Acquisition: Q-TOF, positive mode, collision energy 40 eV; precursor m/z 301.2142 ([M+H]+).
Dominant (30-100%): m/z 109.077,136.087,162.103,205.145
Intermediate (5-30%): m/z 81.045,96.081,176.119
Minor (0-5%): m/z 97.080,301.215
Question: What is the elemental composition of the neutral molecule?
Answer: C16H24N6
Question: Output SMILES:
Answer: CCn1ccnc1CN1CCCC(c2nnc3n2CCC3)C1
